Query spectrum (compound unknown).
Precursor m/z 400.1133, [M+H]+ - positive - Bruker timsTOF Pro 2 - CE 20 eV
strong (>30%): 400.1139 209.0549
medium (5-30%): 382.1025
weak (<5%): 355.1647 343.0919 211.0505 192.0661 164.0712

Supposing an [M+H]+ ion, M works out to 400.1133 - 1.0073 = 399.1060 Da.
Of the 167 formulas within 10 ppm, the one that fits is C20H18FN3O3S (+1.8 ppm, RDBE 13).
Identify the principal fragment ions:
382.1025 C20H17FN3O2S+, loss of water (H2O)
209.0549 C10H10FN2S+, loss of C10H9NO3
Here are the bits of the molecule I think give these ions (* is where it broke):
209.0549 *Nc1ncc(Cc2ccccc2F)s1
So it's O=C(COc1ccccc1)NCC(=O)Nc1ncc(Cc2ccccc2F)s1, which fits C20H18FN3O3S.
